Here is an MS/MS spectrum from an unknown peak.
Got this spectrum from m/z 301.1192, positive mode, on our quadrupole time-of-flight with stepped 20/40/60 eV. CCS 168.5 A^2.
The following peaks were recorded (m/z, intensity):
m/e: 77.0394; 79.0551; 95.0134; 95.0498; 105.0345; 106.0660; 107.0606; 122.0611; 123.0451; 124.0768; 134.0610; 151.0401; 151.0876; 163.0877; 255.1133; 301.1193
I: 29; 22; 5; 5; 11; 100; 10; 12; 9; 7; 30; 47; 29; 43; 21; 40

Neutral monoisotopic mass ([M+H]+): 301.1192 - 1.0073 = 300.1119 Da
Only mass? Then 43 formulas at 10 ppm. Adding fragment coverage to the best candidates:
C13H17FN2O5 -0.8 ppm, 100%
C16H16N2O4 +3.1 ppm, 100%
C11H17ClN6O2 +5.9 ppm, 100%
C10H17N6O3P +6.5 ppm, 100%
C9H13FN8O3 +8.2 ppm, 100%
Coverage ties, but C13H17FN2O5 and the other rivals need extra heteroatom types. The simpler C16H16N2O4 is right (+3.1 ppm; RDBE 10).
Sub-formulas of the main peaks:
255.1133 C15H15N2O2+, loss of formic acid (or H2O + CO) (CH2O2)
163.0877 C9H11N2O+, loss of C7H6O3
151.0876 C8H11N2O+, loss of C8H6O3
151.0401 C8H7O3+, loss of C8H10N2O
134.0610 C8H8NO+, loss of C8H9NO3
122.0611 C7H8NO+, loss of C9H9NO3
106.0660 C7H8N+, loss of C9H9NO4
79.0551 C6H7+, loss of C10H10N2O4
77.0394 C6H5+, loss of C10H12N2O4
Annotation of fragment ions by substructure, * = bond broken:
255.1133 *C1c2ccoc2CCN1C(=O)c1cc(C)c(C)cn1
163.0877 *CN(*)C(=O)c1cc(C)c(C)cn1
151.0876 *N(*)C(=O)c1cc(C)c(C)cn1
151.0401 *CCc1occc1C(*)C(=O)O
These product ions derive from Cc1cnc(C(=O)N2CCc3occc3C2C(=O)O)cc1C, molecular formula C16H16N2O4.
